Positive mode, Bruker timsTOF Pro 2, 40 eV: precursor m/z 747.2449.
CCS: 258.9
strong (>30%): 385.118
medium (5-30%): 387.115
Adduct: [2M+Na]+
Neutral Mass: 362.1276
Formula: C16H21F3N2O2S
